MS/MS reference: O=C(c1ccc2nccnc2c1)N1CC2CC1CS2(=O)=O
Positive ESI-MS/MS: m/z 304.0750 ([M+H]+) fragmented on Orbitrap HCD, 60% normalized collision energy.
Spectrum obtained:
Ion m/z;Abundance;assignment
62.0181;13.8;C2H6S+
78.0334;13.6;C5H4N+
110.0055;44.8;C5H4NS+
129.0442;13.6;C8H5N2+
130.0521;40.0;C8H6N2+
140.0338;33.9;
145.0756;16.8;
147.0549;39.4;
157.0390;100.0;C9H5N2O+
157.0511;39.6;
162.0419;12.6;
168.0652;31.0;
